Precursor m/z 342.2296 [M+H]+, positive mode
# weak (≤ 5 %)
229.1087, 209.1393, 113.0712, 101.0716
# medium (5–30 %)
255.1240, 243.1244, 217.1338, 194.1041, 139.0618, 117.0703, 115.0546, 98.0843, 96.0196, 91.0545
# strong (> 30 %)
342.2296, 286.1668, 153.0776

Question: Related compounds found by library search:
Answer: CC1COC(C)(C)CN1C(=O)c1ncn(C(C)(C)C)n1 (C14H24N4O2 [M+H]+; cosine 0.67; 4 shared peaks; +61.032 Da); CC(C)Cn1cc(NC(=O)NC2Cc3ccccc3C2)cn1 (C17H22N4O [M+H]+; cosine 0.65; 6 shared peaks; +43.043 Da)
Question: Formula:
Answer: C19H27N5O
Question: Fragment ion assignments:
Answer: 286.1668 C15H20N5O+; 153.0776 C6H9N4O+; 96.0196 C3H2N3O+
Question: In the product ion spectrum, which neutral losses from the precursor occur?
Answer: C4H8 (butene) to 286.1668
Question: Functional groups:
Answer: amide, tertiary amine, benzene ring, piperazine
Question: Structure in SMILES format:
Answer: c1cccc(CC2CN(C(=O)c3ncn(C(C)(C)C)n3)CCN2C)c1
Question: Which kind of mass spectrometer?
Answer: Bruker timsTOF Pro 2
Question: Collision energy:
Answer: stepped 20/40/60 eV
Question: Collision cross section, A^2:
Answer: 189.9
